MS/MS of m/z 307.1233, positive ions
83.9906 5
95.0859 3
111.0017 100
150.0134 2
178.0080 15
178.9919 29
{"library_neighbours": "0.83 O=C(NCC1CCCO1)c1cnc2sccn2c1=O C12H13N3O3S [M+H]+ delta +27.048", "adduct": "[M+H]+", "neutral_mass": "306.1150", "formula": "C14H18N4O2S", "fragments": "178.9919 C7H3N2O2S+; 178.0080 C7H4N3OS+; 95.0859 C7H11+", "smiles": "NCC1CCCCC1NC(=O)c1cnc2sccn2c1=O", "instrument": "Bruker timsTOF Pro 2", "collision_energy": "60 eV", "ccs": "172.0"}
